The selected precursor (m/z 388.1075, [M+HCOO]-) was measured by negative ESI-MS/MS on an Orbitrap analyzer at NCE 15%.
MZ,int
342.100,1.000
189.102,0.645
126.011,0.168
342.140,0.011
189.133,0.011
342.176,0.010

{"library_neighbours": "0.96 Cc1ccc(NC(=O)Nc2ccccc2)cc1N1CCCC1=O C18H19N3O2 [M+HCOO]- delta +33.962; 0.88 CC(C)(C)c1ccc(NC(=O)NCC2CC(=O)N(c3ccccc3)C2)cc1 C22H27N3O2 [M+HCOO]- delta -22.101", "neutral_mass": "343.1088", "candidate_formulas": "C18H18ClN3O2 (+1.6 ppm), C9H19F5N3O3P (+2.6 ppm), C12H19F2NO8 (+4.2 ppm); 34 CHNOPSFCl formulas within 5 ppm", "formula": "C18H18ClN3O2", "fragments": "342.100 C18H17ClN3O2-", "groups": "amide, urea, benzene ring, pyrrolidine, aryl chloride", "name": "N-(3-chlorophenyl)-N'-[4-(1-pyrrolidinylcarbonyl)phenyl]urea", "smiles": "O=C(Nc1ccc(C(=O)N2CCCC2)cc1)Nc1cccc(Cl)c1"}
